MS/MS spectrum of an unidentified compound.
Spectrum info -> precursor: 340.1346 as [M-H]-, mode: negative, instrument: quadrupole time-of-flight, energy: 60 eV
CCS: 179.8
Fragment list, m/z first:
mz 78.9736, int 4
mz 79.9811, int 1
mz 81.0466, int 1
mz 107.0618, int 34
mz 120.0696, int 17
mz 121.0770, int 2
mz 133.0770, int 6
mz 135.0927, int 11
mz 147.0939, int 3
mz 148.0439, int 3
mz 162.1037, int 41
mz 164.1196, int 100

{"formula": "C15H23N3O4S", "smiles": "C(=O)(O)c1[nH]c(C2CCN(S(=O)(=O)CC3CCC3)CC2)nc1C"}
